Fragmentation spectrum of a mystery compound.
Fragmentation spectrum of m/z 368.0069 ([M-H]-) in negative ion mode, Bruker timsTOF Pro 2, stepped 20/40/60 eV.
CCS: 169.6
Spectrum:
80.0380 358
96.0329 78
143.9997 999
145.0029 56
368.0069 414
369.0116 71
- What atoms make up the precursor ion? C14H15BrN3O2S-
- m/z 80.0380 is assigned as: C4H4N2-
- What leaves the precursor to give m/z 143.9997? C10H11BrN
- Formula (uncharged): C14H16BrN3O2S
- Functional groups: aniline nitrogen, sulfonamide, benzene ring, pyrazole, aryl bromide
- SMILES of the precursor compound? Cc1[nH]ncc1S(=O)(=O)N1CC(C)(C)c2cccc(Br)c21
